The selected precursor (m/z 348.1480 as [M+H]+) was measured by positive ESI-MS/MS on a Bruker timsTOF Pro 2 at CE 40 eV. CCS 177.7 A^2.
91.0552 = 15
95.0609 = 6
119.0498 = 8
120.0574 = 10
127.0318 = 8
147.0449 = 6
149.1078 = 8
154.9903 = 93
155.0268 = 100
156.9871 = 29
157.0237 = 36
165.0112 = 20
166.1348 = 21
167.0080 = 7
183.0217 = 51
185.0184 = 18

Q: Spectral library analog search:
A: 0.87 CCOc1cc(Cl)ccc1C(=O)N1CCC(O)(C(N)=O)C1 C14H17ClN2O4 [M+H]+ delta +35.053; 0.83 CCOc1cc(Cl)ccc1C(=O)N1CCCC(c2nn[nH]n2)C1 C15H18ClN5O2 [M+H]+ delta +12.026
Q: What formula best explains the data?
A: C18H22ClN3O2
Q: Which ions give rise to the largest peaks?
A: 183.0217 C9H8ClO2+, 166.1348 C9H16N3+, 165.0112 C9H6ClO+, 155.0268 C8H8ClO+, 154.9903 C7H4ClO2+
Q: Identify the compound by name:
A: 4-{[1-(4-chloro-2-ethoxybenzoyl)pyrrolidin-3-yl]methyl}-1-methyl-1H-pyrazole
Q: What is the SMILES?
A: CCOc1cc(Cl)ccc1C(=O)N1CCC(Cc2cnn(C)c2)C1
